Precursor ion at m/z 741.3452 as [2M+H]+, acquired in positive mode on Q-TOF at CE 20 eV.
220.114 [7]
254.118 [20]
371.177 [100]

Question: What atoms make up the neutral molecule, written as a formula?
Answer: C24H22N2O2
Question: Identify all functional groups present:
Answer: amide; benzene ring; indole
Question: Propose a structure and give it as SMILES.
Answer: O=C(COc1ccccc1)NCC(c1ccccc1)c1c[nH]c2ccccc12
Question: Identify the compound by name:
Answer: N-[2-(1H-indol-3-yl)-2-phenylethyl]-2-phenoxyacetamide
